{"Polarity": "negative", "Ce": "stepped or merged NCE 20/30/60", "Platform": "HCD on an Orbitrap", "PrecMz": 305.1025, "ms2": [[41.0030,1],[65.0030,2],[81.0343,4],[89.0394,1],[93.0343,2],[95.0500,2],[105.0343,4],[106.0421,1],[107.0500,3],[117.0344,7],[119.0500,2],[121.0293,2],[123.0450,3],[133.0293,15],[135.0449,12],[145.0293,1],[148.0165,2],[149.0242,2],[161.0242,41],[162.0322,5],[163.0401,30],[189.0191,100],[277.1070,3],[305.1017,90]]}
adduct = [M-H]-
candidate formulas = C10H19FN6S2 (+0.4 ppm), C14H20F2O3S (-1.1 ppm), C16H18O6 (-1.8 ppm), C11H18F4O5 (+2.4 ppm), C7H17F3N6O2S (+3.9 ppm); 23 CHNOPSFCl formulas within 5 ppm
formula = C16H18O6
precursor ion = C16H17O6-
class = Carbonyl compounds
smiles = Oc1cc(O)cc2c1C(=O)C1OC1CCCC(C)OC(=O)C2
name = 10,11-Epoxycurvularin
